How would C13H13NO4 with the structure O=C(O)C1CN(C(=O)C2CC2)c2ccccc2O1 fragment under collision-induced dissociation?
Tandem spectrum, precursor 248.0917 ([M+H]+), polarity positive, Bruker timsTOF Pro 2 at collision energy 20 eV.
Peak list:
m/z (Th)	I(rel)	label
69.0337	100.0	C4H5O+
132.0452	2.1	C8H6NO+
134.0601	74.7	C8H8NO+
174.0918	5.9	C11H12NO+
180.0661	23.4	C9H10NO3+
202.0859	5.7	C12H12NO2+
248.0942	6.6	C13H14NO4+
CCS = 148.8
